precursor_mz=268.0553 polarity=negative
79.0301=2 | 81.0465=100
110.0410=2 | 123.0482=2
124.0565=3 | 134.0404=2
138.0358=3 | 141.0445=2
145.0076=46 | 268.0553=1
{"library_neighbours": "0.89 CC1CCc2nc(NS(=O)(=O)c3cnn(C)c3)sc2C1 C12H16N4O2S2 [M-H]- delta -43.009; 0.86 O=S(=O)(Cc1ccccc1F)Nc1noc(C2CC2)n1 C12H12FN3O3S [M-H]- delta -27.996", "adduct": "[M-H]-", "candidate_formulas": "C11H12FN3O2S (-3.2 ppm), C16H12ClNO (+6.8 ppm), C8H16ClN3O3S (+9.2 ppm), C9H17FNO3PS (-9.3 ppm), C10H17ClFNO2S (-10.0 ppm); 31 CHNOPSFCl formulas within 10 ppm", "formula": "C11H12FN3O2S", "precursor_ion": "C11H11FN3O2S-", "fragments": "145.0076 C4H5N2O2S-", "smiles": "c1nn(C)cc1S(=O)(=O)Nc1ccc(F)cc1C", "instrument": "Bruker timsTOF Pro 2", "collision_energy": "40 eV", "ccs": "157.2"}
